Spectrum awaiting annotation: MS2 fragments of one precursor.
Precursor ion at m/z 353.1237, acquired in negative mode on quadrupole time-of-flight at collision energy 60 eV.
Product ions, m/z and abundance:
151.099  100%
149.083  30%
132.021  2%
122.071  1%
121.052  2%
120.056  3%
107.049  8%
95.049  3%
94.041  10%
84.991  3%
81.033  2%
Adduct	[M-H]-
Formula	C16H17F3N4O2
Smiles	FC(F)(F)Oc1ccc(CC(=O)N2CCC(c3nnc[nH]3)CC2)cc1
